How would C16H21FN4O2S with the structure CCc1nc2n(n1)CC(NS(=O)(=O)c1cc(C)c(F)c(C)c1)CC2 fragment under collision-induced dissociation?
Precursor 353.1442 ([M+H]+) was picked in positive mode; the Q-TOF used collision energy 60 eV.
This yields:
# TALL (above 30% of base peak)
111.0797 / 123.0619 [C8H8F+] / 124.0876 / 138.1034
# MEDIUM (5-30%)
77.0392 / 95.0612 / 96.0561 [C4H6N3+] / 103.0546 [C8H7+] / 110.0716 [C5H8N3+] / 126.1033 [C6H12N3+] / 135.0798 / 136.0875 / 137.0850 / 148.0879 / 150.1033 / 151.1000
Ion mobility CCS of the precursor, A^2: 185.5
